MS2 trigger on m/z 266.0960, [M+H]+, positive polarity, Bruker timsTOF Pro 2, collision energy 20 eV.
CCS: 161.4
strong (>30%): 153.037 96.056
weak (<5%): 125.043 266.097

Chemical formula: C12H15N3O2S
Fragment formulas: 153.037 C8H9OS+; 96.056 C4H6N3+
Q: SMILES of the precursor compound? Cc1ccc(S(=O)(=O)Cc2cnn(C)n2)cc1C
